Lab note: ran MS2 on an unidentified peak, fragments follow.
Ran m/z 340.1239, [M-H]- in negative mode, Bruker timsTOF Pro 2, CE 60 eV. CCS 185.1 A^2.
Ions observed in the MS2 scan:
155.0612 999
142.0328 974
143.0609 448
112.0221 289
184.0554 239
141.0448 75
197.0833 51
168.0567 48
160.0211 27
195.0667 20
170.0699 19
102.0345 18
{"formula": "C17H19N5OS", "smiles": "c1ccc(-c2ncc[nH]2)c(CNc2nc(C3CCOCC3)ns2)c1"}
